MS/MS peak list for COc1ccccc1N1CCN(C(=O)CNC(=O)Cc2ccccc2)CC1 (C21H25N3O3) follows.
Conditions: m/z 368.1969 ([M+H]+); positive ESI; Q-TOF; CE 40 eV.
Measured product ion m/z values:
strong (>30%): 150.0920 [C9H12NO+] 193.1346 [C11H17N2O+]
medium (5-30%): 91.0544 [C7H7+] 118.0657 [C8H8N+] 120.0811 [C8H10N+] 127.0875 [C6H11N2O+] 191.1188 [C11H15N2O+] 250.1559 [C13H20N3O2+]
weak (<5%): 98.0603 [C5H8NO+] 120.0447 [C7H6NO+] 121.0528 [C7H7NO+] 136.0767 [C8H10NO+] 148.0766 [C9H10NO+] 190.1107 [C11H14N2O+] 205.1340 [C12H17N2O+]
CCS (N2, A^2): 185.3
